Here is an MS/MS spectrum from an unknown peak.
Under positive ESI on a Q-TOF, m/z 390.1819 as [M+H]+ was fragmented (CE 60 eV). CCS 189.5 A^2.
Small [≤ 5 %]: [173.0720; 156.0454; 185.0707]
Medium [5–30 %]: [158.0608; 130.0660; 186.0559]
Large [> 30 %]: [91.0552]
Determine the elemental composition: C23H23N3O3. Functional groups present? amide, lactam, benzene ring. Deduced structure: O=C1c2ccccc2N2C(=O)CCC2(C(=O)NCC2CC2)N1Cc1ccccc1. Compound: 4-benzyl-N-(cyclopropylmethyl)-1,5-dioxo-1H,2H,3H,3aH,4H,5H-pyrrolo[1,2-a]quinazoline-3a-carboxamide.
